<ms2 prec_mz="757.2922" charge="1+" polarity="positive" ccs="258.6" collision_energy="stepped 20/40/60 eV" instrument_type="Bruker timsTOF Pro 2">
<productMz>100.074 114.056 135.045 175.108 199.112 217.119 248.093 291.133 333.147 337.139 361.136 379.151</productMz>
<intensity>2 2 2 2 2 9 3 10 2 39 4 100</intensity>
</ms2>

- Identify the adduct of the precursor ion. [2M+H]+
- What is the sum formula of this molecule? C18H22N2O7
- Report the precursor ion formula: C36H45N4O14+
- SMILES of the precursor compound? CC(=O)N(CC(=O)O)CC1CN(C(=O)Cc2ccc3c(c2)OCO3)CCO1
